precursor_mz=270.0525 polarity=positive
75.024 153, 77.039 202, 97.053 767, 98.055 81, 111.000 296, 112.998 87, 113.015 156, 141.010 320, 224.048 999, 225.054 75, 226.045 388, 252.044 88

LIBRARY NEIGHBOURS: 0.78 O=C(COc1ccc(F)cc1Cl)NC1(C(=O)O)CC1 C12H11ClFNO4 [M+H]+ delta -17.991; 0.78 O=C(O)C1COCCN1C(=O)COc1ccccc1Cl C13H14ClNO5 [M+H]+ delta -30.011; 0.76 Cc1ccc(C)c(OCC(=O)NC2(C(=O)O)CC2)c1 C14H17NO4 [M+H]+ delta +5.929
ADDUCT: [M+H]+
NEUTRAL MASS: 269.0455
CANDIDATE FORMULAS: C12H12ClNO4 (-1.0 ppm), C11H12FN3S2 (-1.7 ppm), C7H12ClF4NO3 (+3.9 ppm), C13H7F4NO (-4.3 ppm), C6H12F4NO4P (+4.5 ppm); 32 CHNOPSFCl formulas within 10 ppm
FORMULA: C12H12ClNO4
DIAGNOSTIC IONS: 77.039 = phenyl
RDBE: 7
GROUPS: carboxylic acid; amide; benzene ring; aryl chloride
SMILES: O=C(COc1ccccc1Cl)NC1(C(=O)O)CC1
NAME: 1-[2-(2-chlorophenoxy)acetamido]cyclopropane-1-carboxylic acid
INSTRUMENT: Bruker timsTOF Pro 2
COLLISION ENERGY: 20/40/60 eV combined
CCS: 154.8
